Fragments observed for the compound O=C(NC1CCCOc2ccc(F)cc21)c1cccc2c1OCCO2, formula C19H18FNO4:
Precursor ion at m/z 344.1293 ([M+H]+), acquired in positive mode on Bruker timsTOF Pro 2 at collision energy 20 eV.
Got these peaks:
137.0595:2[C8H9O2+] 163.0395:7[C9H7O3+] 165.0716:35[C10H10FO+] 180.0662:100 344.1297:16[C19H19FNO4+]
